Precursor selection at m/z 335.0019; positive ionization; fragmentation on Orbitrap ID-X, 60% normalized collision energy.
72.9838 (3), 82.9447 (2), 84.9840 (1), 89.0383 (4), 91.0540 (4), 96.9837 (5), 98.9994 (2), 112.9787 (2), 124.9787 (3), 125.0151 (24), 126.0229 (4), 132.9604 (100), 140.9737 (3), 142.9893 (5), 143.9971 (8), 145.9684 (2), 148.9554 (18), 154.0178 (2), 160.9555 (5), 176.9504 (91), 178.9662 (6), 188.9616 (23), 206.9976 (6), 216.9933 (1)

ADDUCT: [M+H]+
FORMULA: C12H12Cl2N2O3S
PRECURSOR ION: C12H13Cl2N2O3S+
FRAGMENTS: 160.9555 C6H3Cl2O+; 132.9604 C5H3Cl2+; 125.0151 C7H6Cl+
SMILES: n1(S(=O)(=O)c2cc(Cl)c(OCC)cc2Cl)ccnc1C
